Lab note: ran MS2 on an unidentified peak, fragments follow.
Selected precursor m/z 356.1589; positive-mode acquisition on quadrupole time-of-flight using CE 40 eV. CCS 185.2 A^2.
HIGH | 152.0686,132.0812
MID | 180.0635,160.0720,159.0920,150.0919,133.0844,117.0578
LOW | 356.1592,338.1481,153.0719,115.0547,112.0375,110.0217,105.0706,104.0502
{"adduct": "[M+H]+", "formula": "C17H20F3N3O2", "groups": "amide; lactam; pyridine; trifluoromethyl", "smiles": "O=C(NC1CCCN(CC(F)(F)F)C1=O)c1ccc2c(n1)CCCC2", "name": "N-[2-oxo-1-(2,2,2-trifluoroethyl)piperidin-3-yl]-5,6,7,8-tetrahydroquinoline-2-carboxamide"}
